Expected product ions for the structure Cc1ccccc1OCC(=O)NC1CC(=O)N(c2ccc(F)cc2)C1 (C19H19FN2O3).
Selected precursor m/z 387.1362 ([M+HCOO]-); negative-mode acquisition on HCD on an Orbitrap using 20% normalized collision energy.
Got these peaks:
44.9980:106 164.0719:617[C9H10NO2-] 176.0520:34[C10H7FNO-] 341.1317:999[C19H18FN2O3-]
